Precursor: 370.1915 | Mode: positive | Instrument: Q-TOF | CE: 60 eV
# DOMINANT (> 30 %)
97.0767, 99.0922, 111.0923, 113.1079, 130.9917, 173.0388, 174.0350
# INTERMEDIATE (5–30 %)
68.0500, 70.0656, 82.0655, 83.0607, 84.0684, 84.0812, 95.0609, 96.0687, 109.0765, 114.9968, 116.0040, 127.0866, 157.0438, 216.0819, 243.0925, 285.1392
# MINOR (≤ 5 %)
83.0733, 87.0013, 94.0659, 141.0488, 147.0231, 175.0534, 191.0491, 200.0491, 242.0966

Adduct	[M+H]+
Formula	C16H27N5O3S
Smiles	CC(C(=O)NC1CC1)N1CCN(S(=O)(=O)c2cn(C(C)C)cn2)CC1
